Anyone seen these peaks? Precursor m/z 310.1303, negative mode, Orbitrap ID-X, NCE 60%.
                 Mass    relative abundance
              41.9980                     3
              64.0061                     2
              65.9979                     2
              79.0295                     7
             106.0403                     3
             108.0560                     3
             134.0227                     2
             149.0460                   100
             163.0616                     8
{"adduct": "[M-H]-", "formula": "C16H17N5O2", "precursor_ion": "C16H16N5O2-", "groups": "amide, benzene ring, pyrazole, pyrimidine", "smiles": "Cc1ccc(NC(=O)Cn2cnc3c(cnn3C)c2=O)cc1C"}
